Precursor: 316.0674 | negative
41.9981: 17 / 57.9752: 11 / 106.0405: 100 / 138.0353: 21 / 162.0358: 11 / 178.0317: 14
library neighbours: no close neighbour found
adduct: [M-H]-
candidate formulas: C14H12FN5OS (+0.1 ppm), C14H18ClFNO2P (-0.3 ppm), C13H19NO4S2 (-2.8 ppm), C11H19ClF2NO3P (-3.9 ppm); 28 CHNOPSFCl formulas within 5 ppm
formula: C14H12FN5OS
fragments: 178.0317 C7H6N4S-; 162.0358 C9H5FNO-; 106.0405 C5H4N3-
groups: thioether; benzene ring; pyrimidine; aryl fluoride
smiles: Cc1cc(N)nc(SCc2nnc(-c3ccc(F)cc3)o2)n1
instrument: Orbitrap ID-X
collision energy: NCE 30
